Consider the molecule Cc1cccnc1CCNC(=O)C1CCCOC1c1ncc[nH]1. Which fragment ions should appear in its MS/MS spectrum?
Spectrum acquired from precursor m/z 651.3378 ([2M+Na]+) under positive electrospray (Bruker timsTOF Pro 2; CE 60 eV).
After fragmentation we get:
337.1643 100 C17H22N4NaO2+
230.0912 5
218.0898 9 C9H13N3NaO2+
201.0640 5 C9H10N2NaO2+
CCS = 254.1
